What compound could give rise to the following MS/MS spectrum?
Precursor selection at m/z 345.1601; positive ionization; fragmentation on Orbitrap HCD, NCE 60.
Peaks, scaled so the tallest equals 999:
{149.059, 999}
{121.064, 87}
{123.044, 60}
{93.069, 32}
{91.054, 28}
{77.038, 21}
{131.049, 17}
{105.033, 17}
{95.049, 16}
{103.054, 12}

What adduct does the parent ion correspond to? [M+H]+. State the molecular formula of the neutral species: C19H21FN2O3. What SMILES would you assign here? Fc1ccc(OCC2CCN(Cc3ccc4c(c3)OCCO4)C2)nc1.
